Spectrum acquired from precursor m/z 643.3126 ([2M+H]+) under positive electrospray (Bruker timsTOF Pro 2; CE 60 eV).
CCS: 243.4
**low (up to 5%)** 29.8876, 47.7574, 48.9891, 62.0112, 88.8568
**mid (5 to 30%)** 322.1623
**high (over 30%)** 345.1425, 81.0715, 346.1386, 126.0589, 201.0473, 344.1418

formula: C16H23N3O2S
smiles: C=CCC1(CSc2nnc(CN3CCCC3=O)o2)CCCC1
name: 1-{[5-({[1-(prop-2-en-1-yl)cyclopentyl]methyl}sulfanyl)-1,3,4-oxadiazol-2-yl]methyl}pyrrolidin-2-one
